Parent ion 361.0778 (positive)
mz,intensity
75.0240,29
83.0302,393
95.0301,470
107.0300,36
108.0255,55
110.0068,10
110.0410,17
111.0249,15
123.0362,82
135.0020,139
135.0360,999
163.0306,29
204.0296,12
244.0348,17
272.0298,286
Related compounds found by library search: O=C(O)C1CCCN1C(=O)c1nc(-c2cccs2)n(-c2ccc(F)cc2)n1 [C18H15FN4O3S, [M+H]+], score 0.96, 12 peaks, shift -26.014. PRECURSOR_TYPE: [M+H]+. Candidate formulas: C10H19Cl2FN6OS (+0.9 ppm), C16H22ClO3PS (-2.9 ppm), C16H13FN4O3S (+3.6 ppm), C23H17ClS (-9.5 ppm); 138 CHNOPSFCl formulas within 10 ppm. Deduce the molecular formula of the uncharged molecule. C16H13FN4O3S. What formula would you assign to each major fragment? 272.0298 C13H7FN3OS+, 95.0301 C6H4F+. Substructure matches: carboxylic acid, amide, benzene ring, thiophene, aryl fluoride. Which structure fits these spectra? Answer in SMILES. O=C(O)CCNC(=O)c1nc(-c2cccs2)n(-c2ccc(F)cc2)n1. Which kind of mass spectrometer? Bruker timsTOF Pro 2. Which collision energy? 60 eV. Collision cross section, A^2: 185.4.
